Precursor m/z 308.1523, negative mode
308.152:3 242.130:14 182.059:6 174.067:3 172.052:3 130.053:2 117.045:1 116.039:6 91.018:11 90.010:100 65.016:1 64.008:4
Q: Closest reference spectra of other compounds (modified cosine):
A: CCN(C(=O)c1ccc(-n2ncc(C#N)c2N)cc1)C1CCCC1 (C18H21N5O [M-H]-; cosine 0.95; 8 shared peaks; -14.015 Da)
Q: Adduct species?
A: [M-H]-
Q: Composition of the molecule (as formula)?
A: C17H19N5O
Q: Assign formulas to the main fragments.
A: 91.018 C6H3O-; 90.010 C4N3-; 64.008 C3N2-
Q: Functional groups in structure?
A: amide; nitrile; benzene ring; pyrazole
Q: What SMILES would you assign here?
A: CC(C1CC1)N(C)C(=O)c1ccc(-n2ncc(C#N)c2N)cc1
Q: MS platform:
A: Bruker timsTOF Pro 2
Q: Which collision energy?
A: 40 eV
Q: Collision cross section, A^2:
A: 181.2
